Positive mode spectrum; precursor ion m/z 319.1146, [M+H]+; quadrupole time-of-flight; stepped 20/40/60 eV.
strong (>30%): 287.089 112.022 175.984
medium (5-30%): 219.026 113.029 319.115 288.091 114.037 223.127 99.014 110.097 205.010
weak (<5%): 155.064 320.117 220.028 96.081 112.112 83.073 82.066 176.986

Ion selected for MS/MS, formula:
C13H23N2O3S2+
Formula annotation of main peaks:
287.089 C12H19N2O2S2+, 219.026 C7H11N2O2S2+, 205.010 C6H9N2O2S2+, 175.984 C5H6NO2S2+, 114.037 C5H8NS+, 112.022 C5H6NS+, 110.097 C7H12N+, 99.014 C4H5NS+
List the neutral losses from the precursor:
CH4O (methanol) to 287.089
What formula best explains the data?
C13H22N2O3S2
Groups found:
methoxy, sulfonamide, thiazole
Best-matching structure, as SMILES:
CCc1ncc(S(=O)(=O)N2CCCC(C)(OC)CC2)s1
